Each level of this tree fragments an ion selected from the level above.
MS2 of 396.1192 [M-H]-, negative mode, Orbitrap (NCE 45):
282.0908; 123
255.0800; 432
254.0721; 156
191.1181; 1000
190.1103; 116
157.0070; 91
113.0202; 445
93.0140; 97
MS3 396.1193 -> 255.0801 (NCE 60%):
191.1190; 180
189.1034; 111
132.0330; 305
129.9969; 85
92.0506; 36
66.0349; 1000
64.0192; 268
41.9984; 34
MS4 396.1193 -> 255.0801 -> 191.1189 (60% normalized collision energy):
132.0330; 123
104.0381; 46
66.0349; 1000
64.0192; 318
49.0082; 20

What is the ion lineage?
C18H20F2N3O3S- -(C7H5F2N)-> C11H15N2O3S- -(O2S)-> C11H15N2O-
Best-fit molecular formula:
C18H21F2N3O3S
Putative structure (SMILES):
CC(C)CN1CCn2cc(S(=O)(=O)NCc3ccc(F)cc3F)cc2C1=O
